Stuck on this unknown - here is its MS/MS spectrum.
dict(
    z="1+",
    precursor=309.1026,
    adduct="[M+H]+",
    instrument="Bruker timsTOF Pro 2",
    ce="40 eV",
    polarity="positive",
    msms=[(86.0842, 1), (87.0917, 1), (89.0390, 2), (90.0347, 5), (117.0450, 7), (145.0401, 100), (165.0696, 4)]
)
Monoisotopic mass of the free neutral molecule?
308.0943
Fragment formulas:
145.0401 C8H5N2O+, 117.0450 C7H5N2+
Elemental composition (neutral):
C13H16N4O3S
Substructure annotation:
amide, sulfonamide, benzene ring, piperazine, pyrazole
Identify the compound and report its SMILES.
CS(=O)(=O)N1CCN(C(=O)c2n[nH]c3ccccc23)CC1
